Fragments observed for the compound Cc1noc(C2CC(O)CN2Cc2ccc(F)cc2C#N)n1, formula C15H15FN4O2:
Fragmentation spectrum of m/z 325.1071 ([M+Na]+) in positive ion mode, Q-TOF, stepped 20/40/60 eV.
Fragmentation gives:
30-100%: [134.041 [C8H5FN+] 219.093 [C12H12FN2O+] 241.075 [C12H11FN2NaO+] 325.108 [C15H15FN4NaO2+]]
5-30%: [107.031 201.082 [C12H10FN2+] 223.058 223.067]
0-5%: [111.082 154.086]
